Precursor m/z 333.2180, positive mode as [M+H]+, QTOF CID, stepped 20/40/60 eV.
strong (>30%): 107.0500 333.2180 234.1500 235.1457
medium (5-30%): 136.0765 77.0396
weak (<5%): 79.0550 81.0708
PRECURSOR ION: C19H29N2O3+
FRAGMENTS: 235.1457 C13H19N2O2+; 234.1500 C14H20NO2+; 136.0765 C8H10NO+; 107.0500 C7H7O+; 81.0708 C6H9+; 79.0550 C6H7+; 77.0396 C6H5+
FORMULA: C19H28N2O3
RDBE: 7
SMILES: CN(C(=O)CN(Cc1cccc(O)c1)C1CCC(O)CC1)C1CC1
